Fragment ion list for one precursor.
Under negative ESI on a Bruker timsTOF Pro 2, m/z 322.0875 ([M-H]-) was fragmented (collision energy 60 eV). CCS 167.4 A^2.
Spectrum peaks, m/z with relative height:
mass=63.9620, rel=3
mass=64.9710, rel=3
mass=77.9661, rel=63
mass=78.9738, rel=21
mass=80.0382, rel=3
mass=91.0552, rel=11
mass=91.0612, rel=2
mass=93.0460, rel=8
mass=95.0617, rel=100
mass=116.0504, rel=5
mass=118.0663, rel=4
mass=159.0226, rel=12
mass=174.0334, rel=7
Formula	C14H17N3O4S
Smiles	Cc1c(S(=O)(=O)NCCc2ccc(C(=O)O)cc2)cnn1C
